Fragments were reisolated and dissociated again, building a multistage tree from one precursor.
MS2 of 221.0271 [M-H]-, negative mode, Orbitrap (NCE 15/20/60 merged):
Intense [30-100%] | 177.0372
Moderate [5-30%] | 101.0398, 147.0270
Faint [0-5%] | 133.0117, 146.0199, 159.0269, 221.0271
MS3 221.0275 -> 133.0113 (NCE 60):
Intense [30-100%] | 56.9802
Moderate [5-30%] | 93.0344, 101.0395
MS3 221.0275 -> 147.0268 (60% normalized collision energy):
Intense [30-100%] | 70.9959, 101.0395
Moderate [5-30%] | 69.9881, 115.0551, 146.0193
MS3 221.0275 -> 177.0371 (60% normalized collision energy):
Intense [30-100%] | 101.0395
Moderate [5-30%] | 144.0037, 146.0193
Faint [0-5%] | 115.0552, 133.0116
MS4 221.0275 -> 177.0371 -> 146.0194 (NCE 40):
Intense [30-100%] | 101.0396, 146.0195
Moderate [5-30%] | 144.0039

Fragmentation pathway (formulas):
C11H9O3S- -(C3H4O3)-> C8H5S-
C11H9O3S- -(C2H2O3)-> C9H7S-
C11H9O3S- -(CO2)-> C10H9OS- -(CH3O)-> C9H6S-
1. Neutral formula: C11H10O3S
2. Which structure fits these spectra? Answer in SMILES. COCc1c(C(=O)O)sc2ccccc12
3. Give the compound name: 3-(methoxymethyl)-1-benzothiophene-2-carboxylic acid
